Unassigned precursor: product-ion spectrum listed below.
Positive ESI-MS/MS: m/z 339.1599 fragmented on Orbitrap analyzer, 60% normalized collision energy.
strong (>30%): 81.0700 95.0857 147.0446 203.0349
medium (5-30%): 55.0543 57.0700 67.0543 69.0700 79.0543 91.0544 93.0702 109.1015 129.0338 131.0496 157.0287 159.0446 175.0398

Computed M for [M+H]+: 339.1599 - 1.0073 = 338.1526
26 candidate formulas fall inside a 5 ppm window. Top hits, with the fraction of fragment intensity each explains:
C14H22N6O2S +0.4 ppm, 100%
C18H23FO5 -1.0 ppm, 86%
C21H22O4 +2.4 ppm, 100%
C16H23ClN4O2 +4.9 ppm, 86%
Fragment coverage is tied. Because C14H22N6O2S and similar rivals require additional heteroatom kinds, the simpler C21H22O4 is chosen (+2.4 ppm; RDBE 11).
Candidate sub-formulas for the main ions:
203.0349 C11H7O4+, loss of C10H16
175.0398 C10H7O3+, loss of C11H16O
157.0287 C10H5O2+, loss of C11H18O2
81.0700 C6H9+, loss of C15H14O4
79.0543 C6H7+, loss of C15H16O4
69.0700 C5H9+, loss of C16H14O4; prenyl cation
67.0543 C5H7+, loss of C16H16O4
57.0700 C4H9+, loss of C17H14O4; butyl cation
55.0543 C4H7+, loss of C17H16O4
Fragments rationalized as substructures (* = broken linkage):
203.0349 *Oc1c2occc2cc2ccc(=O)oc12
81.0700 *CCC=C(C)C
79.0543 *CC=C(C)CC*
69.0700 *CC=C(C)C
Output: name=8-geranyloxypsoralen; formula=C21H22O4; smiles=CC(C)=CCCC(C)=CCOc1c2occc2cc2ccc(=O)oc12
Spatial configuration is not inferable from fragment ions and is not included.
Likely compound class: Prenol lipids
